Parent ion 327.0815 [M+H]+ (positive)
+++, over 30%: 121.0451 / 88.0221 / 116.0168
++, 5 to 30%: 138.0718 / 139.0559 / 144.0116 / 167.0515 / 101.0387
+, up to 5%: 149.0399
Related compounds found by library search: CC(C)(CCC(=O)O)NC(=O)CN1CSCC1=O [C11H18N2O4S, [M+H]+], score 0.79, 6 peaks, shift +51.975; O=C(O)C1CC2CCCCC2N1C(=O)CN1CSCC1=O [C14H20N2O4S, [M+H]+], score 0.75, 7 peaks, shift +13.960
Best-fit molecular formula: C14H15FN2O4S
Which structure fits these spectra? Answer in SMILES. CC(NC(=O)CN1CSCC1=O)(C(=O)O)c1ccc(F)cc1
Instrument: Bruker timsTOF Pro 2
Collision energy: 40 eV
Collision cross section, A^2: 173.8
